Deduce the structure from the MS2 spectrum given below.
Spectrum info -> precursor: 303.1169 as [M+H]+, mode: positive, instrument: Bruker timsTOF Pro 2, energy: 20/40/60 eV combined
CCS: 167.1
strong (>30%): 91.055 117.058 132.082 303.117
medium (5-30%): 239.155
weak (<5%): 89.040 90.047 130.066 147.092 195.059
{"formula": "C16H18N2O2S", "name": "1-phenyl-N-{[1-(pyridin-2-yl)cyclopropyl]methyl}methanesulfonamide", "smiles": "c1cccnc1C1(CNS(=O)(=O)Cc2ccccc2)CC1"}
